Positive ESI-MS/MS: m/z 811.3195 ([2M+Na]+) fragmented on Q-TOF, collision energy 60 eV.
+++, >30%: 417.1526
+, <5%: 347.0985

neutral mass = 394.1641
formula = C21H22N4O4
precursor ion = C42H44N8NaO8+
